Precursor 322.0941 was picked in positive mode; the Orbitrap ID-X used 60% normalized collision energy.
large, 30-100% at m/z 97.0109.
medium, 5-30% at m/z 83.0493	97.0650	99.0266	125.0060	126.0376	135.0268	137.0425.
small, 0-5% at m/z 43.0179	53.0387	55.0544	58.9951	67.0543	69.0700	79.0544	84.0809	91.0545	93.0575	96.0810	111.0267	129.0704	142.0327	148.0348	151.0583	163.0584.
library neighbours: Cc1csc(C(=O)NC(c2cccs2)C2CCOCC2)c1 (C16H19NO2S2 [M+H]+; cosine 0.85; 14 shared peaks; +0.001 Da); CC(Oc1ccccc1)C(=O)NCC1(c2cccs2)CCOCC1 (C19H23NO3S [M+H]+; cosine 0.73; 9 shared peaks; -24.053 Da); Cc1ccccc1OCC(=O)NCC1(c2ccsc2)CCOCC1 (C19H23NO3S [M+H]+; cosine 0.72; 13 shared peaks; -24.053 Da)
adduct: [M+H]+
neutral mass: 321.0857
formula: C16H19NO2S2
precursor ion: C16H20NO2S2+
smiles: O=C(Cc1cccs1)NCC1(c2cccs2)CCOCC1
